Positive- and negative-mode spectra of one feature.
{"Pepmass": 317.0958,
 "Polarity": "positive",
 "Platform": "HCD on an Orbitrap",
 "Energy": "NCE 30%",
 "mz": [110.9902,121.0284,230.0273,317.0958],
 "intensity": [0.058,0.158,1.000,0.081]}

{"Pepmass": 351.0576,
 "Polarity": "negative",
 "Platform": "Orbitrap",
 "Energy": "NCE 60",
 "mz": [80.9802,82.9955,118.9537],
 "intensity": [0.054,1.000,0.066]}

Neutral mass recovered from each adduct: 316.0885 from 317.0958 as [M+H]+, 316.0882 from 351.0576 as [M+Cl]-.
{"formula": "C16H16N2O3S", "fragments": "from the [M+H]+ precursor, 230.0273 C12H8NO2S+, 110.9902 C5H3OS+", "smiles": "O=C(Nc1ccc(C(=O)N2CCOCC2)cc1)c1cccs1"}
